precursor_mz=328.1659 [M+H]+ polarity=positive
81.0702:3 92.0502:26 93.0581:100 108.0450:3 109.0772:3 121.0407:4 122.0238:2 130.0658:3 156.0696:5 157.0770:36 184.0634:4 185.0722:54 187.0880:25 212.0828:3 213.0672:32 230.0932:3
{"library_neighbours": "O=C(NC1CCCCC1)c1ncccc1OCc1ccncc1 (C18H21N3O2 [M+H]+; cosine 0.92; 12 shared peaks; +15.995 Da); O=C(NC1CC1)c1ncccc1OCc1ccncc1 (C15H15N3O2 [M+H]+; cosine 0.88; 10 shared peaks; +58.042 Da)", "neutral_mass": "327.1583", "formula": "C18H21N3O3", "rdbe": "10", "groups": "amide, alcohol, pyridine", "smiles": "O=C(NC1CCC(O)CC1)c1ncccc1OCc1ccncc1", "instrument": "Bruker timsTOF Pro 2", "collision_energy": "40 eV", "ccs": "188.2"}
